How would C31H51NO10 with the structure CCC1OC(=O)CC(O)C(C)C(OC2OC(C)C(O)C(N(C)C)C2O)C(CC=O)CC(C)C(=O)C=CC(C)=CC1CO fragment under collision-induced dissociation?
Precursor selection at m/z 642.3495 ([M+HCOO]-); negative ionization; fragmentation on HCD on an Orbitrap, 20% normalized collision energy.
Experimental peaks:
59.0132  75 [C2H3O2-] | 116.0710  33 [C5H10NO2-] | 125.0601  36 [C7H9O2-] | 250.1286  12 | 269.1535  75 | 287.1644  35 | 297.1849  100 | 313.2162  7 | 315.1956  34 [C20H27O3-] | 357.2062  12 [C22H29O4-] | 538.3015  12 [C28H44NO9-] | 566.3326  45 [C30H48NO9-]
